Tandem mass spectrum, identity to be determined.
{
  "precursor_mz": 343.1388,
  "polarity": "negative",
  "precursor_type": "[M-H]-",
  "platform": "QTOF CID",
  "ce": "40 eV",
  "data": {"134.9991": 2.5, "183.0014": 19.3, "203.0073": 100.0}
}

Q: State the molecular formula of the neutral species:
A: C15H19F3N4O2
Q: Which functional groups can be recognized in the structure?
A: tertiary amine, urea, pyridine, piperidine, trifluoromethyl
Q: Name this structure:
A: 7-methyl-N-[2-oxo-5-(trifluoromethyl)-1,2-dihydropyridin-3-yl]-1,7-diazaspiro[3.5]nonane-1-carboxamide
Q: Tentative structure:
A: CN1CCC2(CC1)CCN2C(=O)Nc1cc(C(F)(F)F)c[nH]c1=O
